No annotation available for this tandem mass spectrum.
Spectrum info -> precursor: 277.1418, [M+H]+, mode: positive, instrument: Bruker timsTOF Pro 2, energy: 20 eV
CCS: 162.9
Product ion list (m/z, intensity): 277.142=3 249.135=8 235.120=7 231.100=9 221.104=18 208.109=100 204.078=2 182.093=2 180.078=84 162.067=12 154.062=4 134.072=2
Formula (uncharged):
C12H16N6O2
Q: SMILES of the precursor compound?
CCOC(=O)c1cnc(NCCn2ccnn2)nc1C
